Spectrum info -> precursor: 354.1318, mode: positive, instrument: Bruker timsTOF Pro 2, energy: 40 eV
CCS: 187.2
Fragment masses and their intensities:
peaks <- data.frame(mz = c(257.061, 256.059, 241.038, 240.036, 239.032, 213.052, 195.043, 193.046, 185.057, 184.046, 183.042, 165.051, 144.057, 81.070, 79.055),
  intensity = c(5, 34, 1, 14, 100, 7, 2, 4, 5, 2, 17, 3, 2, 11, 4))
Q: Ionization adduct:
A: [M+H]+
Q: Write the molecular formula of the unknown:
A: C18H18F3NO3
Q: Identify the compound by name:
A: N-(4-hydroxycyclohexyl)-5-[3-(trifluoromethyl)phenyl]furan-2-carboxamide
Q: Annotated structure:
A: O=C(NC1CCC(O)CC1)c1ccc(-c2cccc(C(F)(F)F)c2)o1
